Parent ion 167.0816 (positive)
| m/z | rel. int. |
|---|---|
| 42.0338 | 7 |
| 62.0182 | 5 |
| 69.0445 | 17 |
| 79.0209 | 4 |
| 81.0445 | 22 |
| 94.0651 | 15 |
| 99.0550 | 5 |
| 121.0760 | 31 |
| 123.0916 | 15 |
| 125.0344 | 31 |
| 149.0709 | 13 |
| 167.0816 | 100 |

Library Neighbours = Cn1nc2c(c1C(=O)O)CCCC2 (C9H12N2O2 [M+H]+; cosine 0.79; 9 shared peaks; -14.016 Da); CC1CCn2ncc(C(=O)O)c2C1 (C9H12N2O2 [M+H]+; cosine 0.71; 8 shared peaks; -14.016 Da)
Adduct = [M+H]+
Neutral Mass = 166.0742
Candidate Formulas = C8H10N2O2 (+0.6 ppm)
Formula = C8H10N2O2
Fragments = 125.0344 C5H5N2O2+, 123.0916 C7H11N2+, 121.0760 C7H9N2+, 81.0445 C4H5N2+, 69.0445 C3H5N2+
Smiles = O=C(O)c1cnn2c1CCCC2
Instrument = Orbitrap ID-X, MSn scans merged into one pseudo-MS2
Collision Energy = stepped or merged NCE 20/40/45/60
